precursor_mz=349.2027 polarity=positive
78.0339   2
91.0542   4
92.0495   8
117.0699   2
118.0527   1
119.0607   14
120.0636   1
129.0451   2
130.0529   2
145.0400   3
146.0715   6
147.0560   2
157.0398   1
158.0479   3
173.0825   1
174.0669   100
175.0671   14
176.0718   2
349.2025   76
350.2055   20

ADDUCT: [M+H]+
NEUTRAL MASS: 348.1950
FORMULA: C21H24N4O
SMILES: c12ccc(CN)cn1cc(C(=O)N1CCCC1CCc1ccccc1)n2
INSTRUMENT: Bruker timsTOF Pro 2
COLLISION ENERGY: stepped 20/40/60 eV
CCS: 181.1
